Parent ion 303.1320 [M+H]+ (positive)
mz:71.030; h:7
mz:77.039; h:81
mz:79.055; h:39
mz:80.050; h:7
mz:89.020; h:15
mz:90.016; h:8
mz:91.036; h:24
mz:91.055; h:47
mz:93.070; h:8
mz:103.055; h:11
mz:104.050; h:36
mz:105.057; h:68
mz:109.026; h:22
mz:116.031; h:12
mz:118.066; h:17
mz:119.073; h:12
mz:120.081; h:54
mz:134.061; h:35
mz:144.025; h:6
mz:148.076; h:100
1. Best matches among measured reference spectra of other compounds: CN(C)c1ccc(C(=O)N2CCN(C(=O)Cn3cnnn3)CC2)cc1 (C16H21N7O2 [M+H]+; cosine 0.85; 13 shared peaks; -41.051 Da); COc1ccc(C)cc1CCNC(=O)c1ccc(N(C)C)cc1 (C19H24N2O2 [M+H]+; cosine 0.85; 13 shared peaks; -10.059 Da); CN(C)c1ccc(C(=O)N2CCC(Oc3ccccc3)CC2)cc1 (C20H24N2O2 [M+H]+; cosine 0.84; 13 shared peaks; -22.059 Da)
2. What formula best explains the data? C14H17F3N2O2
3. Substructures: amide, alcohol, aniline nitrogen, benzene ring, pyrrolidine, trifluoromethyl
4. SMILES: CN(C)c1ccc(C(=O)N2CCC(O)(C(F)(F)F)C2)cc1
5. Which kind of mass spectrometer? Bruker timsTOF Pro 2
6. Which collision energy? 60 eV
7. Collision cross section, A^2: 166.0
